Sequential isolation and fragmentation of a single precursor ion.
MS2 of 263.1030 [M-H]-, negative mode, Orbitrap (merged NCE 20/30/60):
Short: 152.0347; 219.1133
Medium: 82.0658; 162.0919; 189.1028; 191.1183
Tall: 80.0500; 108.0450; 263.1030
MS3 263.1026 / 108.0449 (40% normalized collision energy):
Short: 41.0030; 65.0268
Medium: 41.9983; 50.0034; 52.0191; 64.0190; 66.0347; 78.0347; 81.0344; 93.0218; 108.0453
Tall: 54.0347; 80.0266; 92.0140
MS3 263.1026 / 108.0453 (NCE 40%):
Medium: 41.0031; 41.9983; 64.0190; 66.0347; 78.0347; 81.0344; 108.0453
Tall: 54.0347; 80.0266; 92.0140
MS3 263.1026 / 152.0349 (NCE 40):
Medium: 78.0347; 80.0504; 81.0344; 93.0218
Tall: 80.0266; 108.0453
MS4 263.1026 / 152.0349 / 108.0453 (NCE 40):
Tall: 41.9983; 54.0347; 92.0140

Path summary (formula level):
C13H15N2O4-, minus C7H9NO3 gives C6H6NO-
C13H15N2O4-, minus C7H9NO3 gives C6H6NO-
{"formula": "C13H16N2O4", "smiles": "Cn1ccc(C(=O)N2CCCCC2C(=O)O)cc1=O"}
